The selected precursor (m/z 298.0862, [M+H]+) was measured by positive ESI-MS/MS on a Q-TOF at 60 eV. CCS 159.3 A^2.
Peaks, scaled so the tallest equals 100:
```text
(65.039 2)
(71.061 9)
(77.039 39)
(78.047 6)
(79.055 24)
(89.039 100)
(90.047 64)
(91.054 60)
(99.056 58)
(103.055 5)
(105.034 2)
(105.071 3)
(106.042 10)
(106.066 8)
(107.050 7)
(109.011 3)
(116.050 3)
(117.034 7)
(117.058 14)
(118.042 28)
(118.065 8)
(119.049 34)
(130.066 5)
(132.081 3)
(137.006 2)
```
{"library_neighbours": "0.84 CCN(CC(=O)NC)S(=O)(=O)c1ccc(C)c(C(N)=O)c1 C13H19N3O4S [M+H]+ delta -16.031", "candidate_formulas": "C12H15N3O4S (+2.0 ppm), C11H20ClNO4S (-4.2 ppm), C9H13F2N3O6 (+5.7 ppm); 44 CHNOPSFCl formulas within 10 ppm", "formula": "C12H15N3O4S", "diagnostic_ions": "77.039 = phenyl", "smiles": "Cc1ccc(S(=O)(=O)N2CCNC(=O)C2)cc1C(N)=O"}
